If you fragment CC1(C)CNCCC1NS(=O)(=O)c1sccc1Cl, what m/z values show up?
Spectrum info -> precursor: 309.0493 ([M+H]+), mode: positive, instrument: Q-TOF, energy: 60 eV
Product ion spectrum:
Mass  rel_int  Annotation
68.050  127  C4H6N+
70.066  423  C4H8N+
82.066  160  C5H8N+
83.087  1000  C6H11+
84.081  63  C5H10N+
95.085  61  C7H11+
96.082  103  C6H10N+
112.113  557  C7H14N+
Collision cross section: 165.9
